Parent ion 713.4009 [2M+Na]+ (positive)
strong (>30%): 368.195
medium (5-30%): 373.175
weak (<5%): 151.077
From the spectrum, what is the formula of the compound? C19H27N3O3. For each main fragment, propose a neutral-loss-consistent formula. 368.195 C19H27N3NaO3+. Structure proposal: CN1C(=O)CCCC1C(=O)NCC(C)NC(=O)c1ccc(CC)cc1. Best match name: N-[(2R)-2-[(4-ethylphenyl)formamido]propyl]-1-methyl-6-oxopiperidine-2-carboxamide. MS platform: Bruker timsTOF Pro 2. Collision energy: 20 eV. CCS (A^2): 271.2.
